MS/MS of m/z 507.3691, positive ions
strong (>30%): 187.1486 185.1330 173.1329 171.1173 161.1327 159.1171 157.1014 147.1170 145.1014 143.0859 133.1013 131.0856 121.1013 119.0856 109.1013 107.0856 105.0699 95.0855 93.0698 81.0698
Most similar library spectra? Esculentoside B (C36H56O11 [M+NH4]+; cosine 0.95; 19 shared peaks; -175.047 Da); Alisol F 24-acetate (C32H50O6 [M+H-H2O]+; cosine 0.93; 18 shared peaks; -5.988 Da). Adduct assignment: [M+H]+. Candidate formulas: C30H50O6 (+2.1 ppm), C28H47FN4O3 (-2.8 ppm), C30H51ClN2O2 (-4.1 ppm); 30 CHNOPSFCl formulas within 5 ppm. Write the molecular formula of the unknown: C30H50O6. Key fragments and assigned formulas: 159.1171 C12H15+; 145.1014 C11H13+; 133.1013 C10H13+; 121.1013 C9H13+; 119.0856 C9H11+; 107.0856 C8H11+; 105.0699 C8H9+; 95.0855 C7H11+. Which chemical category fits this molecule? Lipids and lipid-like molecules > Prenol lipids. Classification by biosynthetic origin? Terpenoids > Triterpenoids. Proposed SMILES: CC1(C)CC2C3=CCC4C5(C)CCC(O)C(C)(CO)C5CCC4(C)C3(C)CC(O)C2(CO)C(O)C1O. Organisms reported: Gymnema sylvestre, Camellia sasanqua, Camellia oleifera and others. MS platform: Orbitrap ID-X. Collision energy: NCE 60.
